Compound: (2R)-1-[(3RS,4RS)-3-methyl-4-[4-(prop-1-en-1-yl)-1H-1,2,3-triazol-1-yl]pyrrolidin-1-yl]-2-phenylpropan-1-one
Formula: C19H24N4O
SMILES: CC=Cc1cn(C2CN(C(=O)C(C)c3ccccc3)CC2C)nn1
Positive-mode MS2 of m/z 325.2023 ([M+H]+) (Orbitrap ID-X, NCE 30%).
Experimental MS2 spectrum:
strong (>30%): 84.0804 [C5H10N+]
medium (5-30%): 216.1382 [C14H18NO+] 190.1337 148.1117 [C10H14N+] 136.0753 [C8H10NO+] 110.0709 [C5H8N3+] 105.0695 [C8H9+]
weak (<5%): 165.1384
